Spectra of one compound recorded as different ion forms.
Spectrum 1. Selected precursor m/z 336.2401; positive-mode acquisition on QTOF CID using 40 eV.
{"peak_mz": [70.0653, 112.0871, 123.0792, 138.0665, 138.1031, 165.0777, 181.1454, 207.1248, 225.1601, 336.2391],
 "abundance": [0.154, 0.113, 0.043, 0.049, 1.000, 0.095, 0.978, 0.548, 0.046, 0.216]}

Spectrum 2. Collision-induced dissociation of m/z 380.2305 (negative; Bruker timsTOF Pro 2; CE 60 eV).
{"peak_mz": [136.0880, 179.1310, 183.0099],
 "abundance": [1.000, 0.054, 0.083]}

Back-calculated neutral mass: 335.2328 from 336.2401 as [M+H]+; 335.2323 from 380.2305 as [M+HCOO]-.
FORMULA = C17H29N5O2
FRAGMENTS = from the [M+HCOO]- precursor, 179.1310 C9H15N4-; 136.0880 C7H10N3-
SMILES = CC(C)c1nnc2n1CCN(C(=O)NCC1CC(C)(C)CO1)C2C
